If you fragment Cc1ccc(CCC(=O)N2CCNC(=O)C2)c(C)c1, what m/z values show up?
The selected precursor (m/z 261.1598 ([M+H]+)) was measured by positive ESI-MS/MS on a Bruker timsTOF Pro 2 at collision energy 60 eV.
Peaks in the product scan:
LARGE (> 30 %): 91.0548 [C7H7+]; 119.0860 [C9H11+]. MEDIUM (5–30 %): 77.0388 [C6H5+]; 79.0546; 103.0549 [C8H7+]; 104.0624 [C8H8+]; 115.0548 [C9H7+]; 117.0704 [C9H9+].
